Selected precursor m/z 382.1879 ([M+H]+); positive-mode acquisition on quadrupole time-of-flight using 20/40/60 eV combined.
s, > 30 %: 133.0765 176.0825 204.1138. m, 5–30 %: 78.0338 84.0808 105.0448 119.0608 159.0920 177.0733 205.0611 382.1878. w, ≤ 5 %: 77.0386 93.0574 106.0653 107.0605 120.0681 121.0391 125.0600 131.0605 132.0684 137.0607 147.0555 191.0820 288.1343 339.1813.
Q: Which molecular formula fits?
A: C20H23N5O3
Q: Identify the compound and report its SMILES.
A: COc1ccc(-c2noc(N3CCC(Nc4cccnc4)CC3)n2)cc1OC
